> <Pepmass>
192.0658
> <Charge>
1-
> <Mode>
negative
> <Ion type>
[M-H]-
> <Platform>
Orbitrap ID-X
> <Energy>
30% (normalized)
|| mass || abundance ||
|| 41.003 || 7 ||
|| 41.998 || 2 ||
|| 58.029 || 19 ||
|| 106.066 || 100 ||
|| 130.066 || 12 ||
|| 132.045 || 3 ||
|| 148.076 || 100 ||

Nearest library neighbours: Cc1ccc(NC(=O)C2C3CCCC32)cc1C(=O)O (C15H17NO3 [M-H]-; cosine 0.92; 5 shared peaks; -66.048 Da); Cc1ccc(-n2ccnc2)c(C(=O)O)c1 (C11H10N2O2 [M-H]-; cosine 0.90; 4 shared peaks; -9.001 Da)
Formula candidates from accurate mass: C5H12ClN5O (+0.2 ppm), C8H13F2NS (-3.1 ppm), C10H11NO3 (-4.2 ppm)
Predicted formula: C10H11NO3
Key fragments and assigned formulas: 148.076 C9H10NO-, 130.066 C9H8N-, 106.066 C7H8N-, 58.029 C2H4NO-, 41.003 C2HO-
Rings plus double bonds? 6
Which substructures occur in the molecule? carboxylic acid; amide; benzene ring
Proposed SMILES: CC(=O)Nc1cccc(C(=O)O)c1C
Exam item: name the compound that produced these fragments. 3-ACETAMIDO-2-METHYLBENZOIC ACID
